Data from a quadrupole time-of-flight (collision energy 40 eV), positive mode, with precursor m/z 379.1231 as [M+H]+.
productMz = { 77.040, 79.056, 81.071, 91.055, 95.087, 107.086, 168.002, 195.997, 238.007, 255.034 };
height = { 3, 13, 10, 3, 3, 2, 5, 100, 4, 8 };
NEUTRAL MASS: 378.1146
PRECURSOR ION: C19H21ClFN2O3+
FRAGMENTS: 255.034 C11H9ClFN2O2+, 238.007 C11H6ClFNO2+, 195.997 C9H4ClFNO+, 168.002 C8H4ClFN+, 95.087 C7H11+, 81.071 C6H9+
FORMULA: C19H20ClFN2O3
RDBE: 10
GROUPS: amide, benzene ring, aryl fluoride, aryl chloride
SMILES: Cc1onc(-c2c(F)cccc2Cl)c1C(=O)NC1CCOC2(CCC2)C1
NAME: 3-(2-chloro-6-fluorophenyl)-5-methyl-N-{5-oxaspiro[3.5]nonan-8-yl}-1,2-oxazole-4-carboxamide
